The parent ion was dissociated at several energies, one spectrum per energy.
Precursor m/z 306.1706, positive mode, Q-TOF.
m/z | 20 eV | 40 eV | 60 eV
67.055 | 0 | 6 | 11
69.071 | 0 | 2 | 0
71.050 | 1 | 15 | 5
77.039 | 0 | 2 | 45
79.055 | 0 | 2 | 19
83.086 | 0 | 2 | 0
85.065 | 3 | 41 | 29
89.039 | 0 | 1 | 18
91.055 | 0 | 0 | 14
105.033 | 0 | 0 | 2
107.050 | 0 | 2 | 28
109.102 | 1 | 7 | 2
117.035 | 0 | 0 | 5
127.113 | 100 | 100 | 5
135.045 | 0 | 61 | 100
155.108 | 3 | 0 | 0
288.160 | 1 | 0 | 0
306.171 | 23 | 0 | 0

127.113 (C8H15O+) dominates at low energy and 135.045 (C8H7O2+) at high energy.
1. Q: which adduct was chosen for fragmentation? [M+H]+
2. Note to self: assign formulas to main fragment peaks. 135.045 C8H7O2+; 127.113 C8H15O+; 107.050 C7H7O+; 91.055 C7H7+; 89.039 C7H5+; 85.065 C5H9O+; 79.055 C6H7+; 77.039 C6H5+
3. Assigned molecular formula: C17H23NO4
4. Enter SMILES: CC(C)(C(=O)NCc1cccc(C(=O)O)c1)C1CCCCO1
